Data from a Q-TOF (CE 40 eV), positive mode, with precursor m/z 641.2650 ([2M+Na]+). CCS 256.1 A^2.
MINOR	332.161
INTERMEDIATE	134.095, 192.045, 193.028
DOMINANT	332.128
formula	C16H20FNO4
smiles	COc1cccc(C(=O)NC2(C(=O)O)CCC(C)CC2)c1F
